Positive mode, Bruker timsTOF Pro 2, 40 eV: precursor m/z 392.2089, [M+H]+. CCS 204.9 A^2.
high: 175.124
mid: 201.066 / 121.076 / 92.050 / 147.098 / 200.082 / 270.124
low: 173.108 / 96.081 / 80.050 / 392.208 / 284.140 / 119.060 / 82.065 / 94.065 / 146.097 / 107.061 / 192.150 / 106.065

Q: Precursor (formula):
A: C22H26N5O2+
Q: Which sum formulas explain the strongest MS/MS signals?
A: 201.066 C11H9N2O2+; 200.082 C11H10N3O+; 175.124 C11H15N2+; 121.076 C7H9N2+; 92.050 C6H6N+
Q: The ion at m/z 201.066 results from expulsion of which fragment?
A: C11H17N3
Q: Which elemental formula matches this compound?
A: C22H25N5O2
Q: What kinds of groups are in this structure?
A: amide; methoxy; tertiary amine; benzene ring; pyridine; piperidine; pyrazole
Q: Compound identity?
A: 3-(3-methoxyphenyl)-N-{1-[(pyridin-4-yl)methyl]piperidin-4-yl}-1H-pyrazole-5-carboxamide
Q: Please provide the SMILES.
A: COc1cccc(-c2cc(C(=O)NC3CCN(Cc4ccncc4)CC3)[nH]n2)c1
